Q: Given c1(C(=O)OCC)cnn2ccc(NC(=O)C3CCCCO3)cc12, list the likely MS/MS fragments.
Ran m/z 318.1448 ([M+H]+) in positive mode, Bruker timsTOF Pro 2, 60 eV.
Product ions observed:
data <- data.frame(x = c(93.045, 105.045, 107.061, 132.057, 133.064, 134.072, 160.051, 178.061),
  I = c(85, 46, 100, 77, 77, 100, 72, 46),
  assignment = c(NA, NA, NA, "C7H6N3+", NA, "C7H8N3+", "C8H6N3O+", "C8H8N3O2+"))
Ion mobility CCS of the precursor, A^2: 182.0
